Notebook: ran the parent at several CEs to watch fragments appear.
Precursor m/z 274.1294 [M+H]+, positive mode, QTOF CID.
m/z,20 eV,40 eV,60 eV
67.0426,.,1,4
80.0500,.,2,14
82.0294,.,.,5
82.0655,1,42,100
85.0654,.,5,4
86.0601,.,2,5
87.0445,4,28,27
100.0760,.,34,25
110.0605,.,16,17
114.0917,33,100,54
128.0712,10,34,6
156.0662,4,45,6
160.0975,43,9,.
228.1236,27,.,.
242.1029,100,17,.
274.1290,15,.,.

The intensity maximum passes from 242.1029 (C11H16NO5+) at low energy to 82.0655 (C5H8N+) at high energy.
Propose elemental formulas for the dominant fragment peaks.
242.1029 C11H16NO5+; 228.1236 C11H18NO4+; 160.0975 C7H14NO3+; 156.0662 C7H10NO3+; 128.0712 C6H10NO2+; 114.0917 C6H12NO+; 110.0605 C6H8NO+; 100.0760 C5H10NO+
Elemental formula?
C12H19NO6
Elucidated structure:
C(=O)(C1COCCO1)N1CCCC1(COC)C(=O)O
